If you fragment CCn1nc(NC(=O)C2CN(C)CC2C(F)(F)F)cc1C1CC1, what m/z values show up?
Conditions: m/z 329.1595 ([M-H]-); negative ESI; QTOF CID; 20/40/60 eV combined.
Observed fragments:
{Mz:107.061; y:246; label:C6H7N2- | Mz:122.072; y:58; label:C6H8N3- | Mz:131.061; y:53; label:C8H7N2- | Mz:132.056; y:139; label:C7H6N3- | Mz:133.040; y:66; label:C7H5N2O- | Mz:148.051; y:42; label:C7H6N3O- | Mz:189.070; y:127 | Mz:198.103; y:316; label:C12H12N3- | Mz:212.119; y:46; label:C13H14N3- | Mz:218.109; y:344 | Mz:225.114; y:115; label:C13H13N4- | Mz:241.145; y:144; label:C14H17N4- | Mz:246.104; y:370; label:C13H13FN3O- | Mz:253.109; y:294 | Mz:254.115; y:157 | Mz:261.152; y:123; label:C14H18FN4- | Mz:269.140; y:963; label:C15H17N4O- | Mz:289.147; y:999; label:C15H18FN4O- | Mz:309.153; y:486; label:C15H19F2N4O- | Mz:329.160; y:968; label:C15H20F3N4O-}
CCS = 191.3
